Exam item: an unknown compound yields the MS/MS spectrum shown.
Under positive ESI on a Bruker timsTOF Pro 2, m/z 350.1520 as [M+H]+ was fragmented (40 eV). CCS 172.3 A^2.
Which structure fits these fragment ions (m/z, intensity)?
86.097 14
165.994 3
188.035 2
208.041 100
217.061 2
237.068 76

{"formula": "C15H22F3N3OS", "smiles": "c1sc(C2CCCN(C(=O)C(N)CC(C)C)C2)nc1C(F)(F)F"}
